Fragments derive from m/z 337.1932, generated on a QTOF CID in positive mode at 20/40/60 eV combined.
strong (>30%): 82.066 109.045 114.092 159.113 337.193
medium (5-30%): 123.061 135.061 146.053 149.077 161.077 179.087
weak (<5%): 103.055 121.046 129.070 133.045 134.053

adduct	[M+H]+
neutral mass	336.1849
fragments	179.087 C11H12FO+; 161.077 C11H10F+; 159.113 C7H15N2O2+; 149.077 C10H10F+; 135.061 C9H8F+; 114.092 C6H12NO+; 109.045 C7H6F+; 82.066 C5H8N+
formula	C18H25FN2O3
name	(2S,4S)-N-[4-(3-fluorophenyl)oxan-4-yl]-4-methoxy-1-methylpyrrolidine-2-carboxamide
smiles	COC1CC(C(=O)NC2(c3cccc(F)c3)CCOCC2)N(C)C1
